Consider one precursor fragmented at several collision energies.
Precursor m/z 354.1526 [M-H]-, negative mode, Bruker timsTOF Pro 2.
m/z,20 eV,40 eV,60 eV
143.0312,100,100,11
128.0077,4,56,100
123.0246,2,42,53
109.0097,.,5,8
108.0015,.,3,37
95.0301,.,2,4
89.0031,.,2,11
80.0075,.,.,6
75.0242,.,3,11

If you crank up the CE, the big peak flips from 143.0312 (C7H5F2O-) to 128.0077 (C6H2F2O-).
MolecularFormula: C18H23F2NO4
Write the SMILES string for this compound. c1cc(F)c(C(=O)NC2CC(OCC)C23CCOCC3)c(F)c1OC
